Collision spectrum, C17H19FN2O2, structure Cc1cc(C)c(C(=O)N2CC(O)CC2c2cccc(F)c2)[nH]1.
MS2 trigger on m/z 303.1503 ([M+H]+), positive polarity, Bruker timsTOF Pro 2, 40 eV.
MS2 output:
DOMINANT (> 30 %) | 122.060 [C7H8NO+]
INTERMEDIATE (5–30 %) | 94.065 [C6H8N+],103.055 [C8H7+],147.061 [C10H8F+]
MINOR (≤ 5 %) | 77.039,127.055 [C10H7+],146.053 [C10H7F+],164.087 [C10H11FN+]
CCS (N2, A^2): 165.4
